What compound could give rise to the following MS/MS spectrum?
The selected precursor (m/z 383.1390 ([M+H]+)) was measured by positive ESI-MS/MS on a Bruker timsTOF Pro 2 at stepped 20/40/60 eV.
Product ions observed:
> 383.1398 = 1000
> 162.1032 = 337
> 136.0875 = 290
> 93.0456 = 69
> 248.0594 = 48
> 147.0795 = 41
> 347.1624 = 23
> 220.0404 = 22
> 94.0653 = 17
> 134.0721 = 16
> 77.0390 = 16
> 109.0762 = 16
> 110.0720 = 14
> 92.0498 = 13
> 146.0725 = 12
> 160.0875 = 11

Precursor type [M+H]+; M(neutral) = 383.1390 - 1.0073 = 382.1317 Da.
Formula: C19H19ClN6O, +2.2 ppm, RDBE 13 (one of 130 candidates at 10 ppm).
Assign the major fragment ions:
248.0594 C12H11ClN3O+, loss of C7H9N3
162.1032 C9H12N3+, loss of C10H8ClN3O
136.0875 C7H10N3+, loss of C12H10ClN3O
93.0456 C5H5N2+, loss of C14H15ClN4O
Identified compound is 4-chloro-5-[4-(4-methylpyrimidin-2-yl)piperazin-1-yl]-2-phenyl-2,3-dihydropyridazin-3-one; C19H19ClN6O; Cc1ccnc(N2CCN(c3cnn(-c4ccccc4)c(=O)c3Cl)CC2)n1
